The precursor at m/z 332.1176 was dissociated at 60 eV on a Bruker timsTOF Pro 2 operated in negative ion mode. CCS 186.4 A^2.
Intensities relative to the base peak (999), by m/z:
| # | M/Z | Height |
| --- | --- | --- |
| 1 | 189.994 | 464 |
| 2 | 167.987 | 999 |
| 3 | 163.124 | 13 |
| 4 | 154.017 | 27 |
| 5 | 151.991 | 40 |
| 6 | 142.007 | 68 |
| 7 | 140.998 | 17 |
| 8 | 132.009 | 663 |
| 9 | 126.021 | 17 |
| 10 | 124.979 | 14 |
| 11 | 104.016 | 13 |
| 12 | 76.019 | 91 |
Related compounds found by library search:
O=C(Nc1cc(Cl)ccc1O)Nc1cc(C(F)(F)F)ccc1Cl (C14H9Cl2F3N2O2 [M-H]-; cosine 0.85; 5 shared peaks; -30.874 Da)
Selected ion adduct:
[M-H]-
Which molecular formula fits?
C17H20ClN3O2
SMILES:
Cn1cc(C(=O)Nc2ccc(Cl)cc2O)c(C2CCCCC2)n1
What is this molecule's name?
N-(4-chloro-2-hydroxyphenyl)-3-cyclohexyl-1-methyl-1H-pyrazole-4-carboxamide
